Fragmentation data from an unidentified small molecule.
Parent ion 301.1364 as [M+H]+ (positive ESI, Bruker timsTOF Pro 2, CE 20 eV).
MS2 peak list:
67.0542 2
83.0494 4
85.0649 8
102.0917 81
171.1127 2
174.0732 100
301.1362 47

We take [M+H]+, so the intact neutral weighs 301.1364 - 1.0073 = 300.1291 Da.
A 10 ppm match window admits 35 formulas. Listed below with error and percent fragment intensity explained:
C9H16N8O4 -1.1 ppm, 100%
C11H19F3N2O4 -1.9 ppm, 100%
C14H18F2N2O3 +1.9 ppm, 100%
C10H17FN8S +3.4 ppm, 100%
C17H17FN2O2 +5.7 ppm, 100%
Fragment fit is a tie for C14H18F2N2O3 and C9H16N8O4. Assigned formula C14H18F2N2O3 (+1.9 ppm, RDBE 6).
Product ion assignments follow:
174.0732 C8H10F2NO+, loss of C6H9NO2
102.0917 C5H12NO+, loss of C9H7F2NO2
85.0649 C5H9O+, loss of C9H10F2N2O2
83.0494 C5H7O+, loss of C9H12F2N2O2
Candidate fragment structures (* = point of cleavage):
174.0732 *NCCOc1ccc(F)cc1F
102.0917 *NCC1CCOC1
85.0649 *CC1CCOC1
83.0494 *CC1CCOC1
Structure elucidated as O=C(NCCOc1ccc(F)cc1F)NCC1CCOC1; its formula is C14H18F2N2O3.
